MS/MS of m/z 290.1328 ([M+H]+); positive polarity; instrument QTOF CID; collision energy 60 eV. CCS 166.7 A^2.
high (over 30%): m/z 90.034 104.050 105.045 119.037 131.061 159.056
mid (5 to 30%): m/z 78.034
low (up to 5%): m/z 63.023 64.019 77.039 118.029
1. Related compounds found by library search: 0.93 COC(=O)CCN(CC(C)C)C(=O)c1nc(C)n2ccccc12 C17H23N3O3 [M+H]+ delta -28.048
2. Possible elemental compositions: C12H20FN3O2S (-1.7 ppm), C15H19N3OS (+2.2 ppm), C17H17F2NO (-7.9 ppm), C12H23N3OS2 (-9.4 ppm); 27 CHNOPSFCl formulas within 10 ppm
3. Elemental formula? C15H19N3OS
4. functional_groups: amide, thioether, pyridine, imidazole
5. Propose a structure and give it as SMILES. Cc1nc(C(=O)N2CCSC(C)(C)C2)c2ccccn12
6. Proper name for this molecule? 2,2-dimethyl-4-{3-methylimidazo[1,5-a]pyridine-1-carbonyl}thiomorpholine
